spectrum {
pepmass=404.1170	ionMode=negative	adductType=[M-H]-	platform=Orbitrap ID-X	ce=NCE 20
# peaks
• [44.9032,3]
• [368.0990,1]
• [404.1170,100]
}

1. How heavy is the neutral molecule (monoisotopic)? 405.1244
2. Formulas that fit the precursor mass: C23H20ClN3O2 (-0.3 ppm), C20H24Cl2F3N (+1.2 ppm), C15H17FN9O2P (+3.9 ppm), C12H22ClF2N5O6 (+4.0 ppm); 75 CHNOPSFCl formulas within 5 ppm
3. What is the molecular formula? C23H20ClN3O2
4. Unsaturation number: 15
5. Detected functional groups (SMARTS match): amide; benzene ring; pyridine; aryl chloride
6. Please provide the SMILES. O=C(NCC1(c2ccc(Cl)cc2)CC1)c1ccc(NC(=O)c2ccncc2)cc1
